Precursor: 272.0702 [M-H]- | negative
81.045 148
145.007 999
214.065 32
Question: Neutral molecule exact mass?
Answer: 273.0783
Question: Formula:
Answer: C10H15N3O4S
Question: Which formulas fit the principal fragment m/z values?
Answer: 214.065 C8H12N3O2S-; 145.007 C4H5N2O2S-; 81.045 C4H5N2-
Question: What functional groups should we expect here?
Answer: carboxylic acid, sulfonamide, pyrazole
Question: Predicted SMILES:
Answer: Cn1cc(S(=O)(=O)N(CC(=O)O)CC2CC2)cn1
Question: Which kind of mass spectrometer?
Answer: Orbitrap ID-X
Question: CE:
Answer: NCE 30%
